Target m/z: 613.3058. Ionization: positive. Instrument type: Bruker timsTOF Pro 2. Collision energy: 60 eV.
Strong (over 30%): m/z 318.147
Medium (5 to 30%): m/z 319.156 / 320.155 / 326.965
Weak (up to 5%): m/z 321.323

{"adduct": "[2M+Na]+", "formula": "C16H22FNO3", "fragments": "318.147 C16H22FNNaO3+"}
